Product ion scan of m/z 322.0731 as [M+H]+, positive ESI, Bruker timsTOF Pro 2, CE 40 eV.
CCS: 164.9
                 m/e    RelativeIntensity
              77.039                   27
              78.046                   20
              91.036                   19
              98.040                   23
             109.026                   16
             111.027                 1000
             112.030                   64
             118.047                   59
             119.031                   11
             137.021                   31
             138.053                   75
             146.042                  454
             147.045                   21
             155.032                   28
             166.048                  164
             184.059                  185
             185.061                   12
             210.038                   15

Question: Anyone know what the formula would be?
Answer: C13H14F3NO3S
Question: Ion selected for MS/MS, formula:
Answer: C13H15F3NO3S+
Question: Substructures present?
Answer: carboxylic acid; amide; pyrrolidine; thiophene; trifluoromethyl
Question: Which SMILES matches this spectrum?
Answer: Cc1ccc(CC(=O)N2CCC(C(=O)O)(C(F)(F)F)C2)s1
